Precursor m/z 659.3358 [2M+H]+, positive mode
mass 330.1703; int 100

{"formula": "C19H23NO4", "precursor_ion": "C38H47N2O8+", "fragments": "330.1703 C19H24NO4+", "instrument": "Bruker timsTOF Pro 2", "collision_energy": "20 eV", "ccs": "269.2"}
